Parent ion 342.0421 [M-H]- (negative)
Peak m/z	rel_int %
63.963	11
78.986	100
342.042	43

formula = C15H12F3NO3S
groups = amide, sulfone, benzene ring, aryl fluoride
smiles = CS(=O)(=O)Cc1ccc(NC(=O)c2cccc(F)c2F)cc1F
instrument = Bruker timsTOF Pro 2
collision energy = 20 eV
ccs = 175.8
